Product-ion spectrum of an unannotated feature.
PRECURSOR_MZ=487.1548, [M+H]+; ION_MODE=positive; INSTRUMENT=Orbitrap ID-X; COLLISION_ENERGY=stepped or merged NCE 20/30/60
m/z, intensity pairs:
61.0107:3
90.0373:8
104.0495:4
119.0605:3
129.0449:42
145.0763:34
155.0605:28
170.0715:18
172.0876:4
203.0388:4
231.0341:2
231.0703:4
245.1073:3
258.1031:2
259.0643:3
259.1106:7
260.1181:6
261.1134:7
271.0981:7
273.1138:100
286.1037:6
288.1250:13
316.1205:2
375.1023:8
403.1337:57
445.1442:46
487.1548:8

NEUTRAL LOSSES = C2H2O (ketene) to 445.1442
FORMULA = C25H22N6O3S
SMILES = CCSc1nnc2c(n1)OC(c1cn(C(C)=O)nc1-c1ccccc1)N(C(C)=O)c1ccccc1-2
